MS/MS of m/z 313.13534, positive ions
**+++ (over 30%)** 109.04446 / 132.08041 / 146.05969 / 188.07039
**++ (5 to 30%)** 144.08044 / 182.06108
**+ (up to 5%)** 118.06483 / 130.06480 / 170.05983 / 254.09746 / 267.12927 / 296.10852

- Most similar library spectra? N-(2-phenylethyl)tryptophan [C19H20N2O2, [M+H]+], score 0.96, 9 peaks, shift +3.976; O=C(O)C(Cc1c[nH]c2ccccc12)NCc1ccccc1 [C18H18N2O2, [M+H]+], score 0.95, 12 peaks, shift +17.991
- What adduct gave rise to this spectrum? [M+H]+
- Monoisotopic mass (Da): 312.1274
- Candidate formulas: C19H21O2P (+0.5 ppm), C18H17FN2O2 (+2.1 ppm), C15H21ClF4 (+4.1 ppm), C10H21FN4O4S (+4.2 ppm); 22 CHNOPSFCl formulas within 5 ppm
- Elemental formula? C18H17FN2O2
- Determine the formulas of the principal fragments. 188.07039 C11H10NO2+; 182.06108 C9H9FNO2+; 146.05969 C9H8NO+; 132.08041 C9H10N+; 109.04446 C7H6F+
- Which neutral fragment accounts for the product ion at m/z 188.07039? C7H8FN
- Any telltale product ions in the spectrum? 130.06480 = indolylmethyl (quinolinium), 109.04446 = fluorobenzyl
- Give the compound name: N-(2-fluorobenzyl)tryptophan
- Write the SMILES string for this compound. O=C(O)C(Cc1c[nH]c2ccccc12)NCc1ccccc1F
- MS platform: Orbitrap ID-X
- Energy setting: NCE 30%
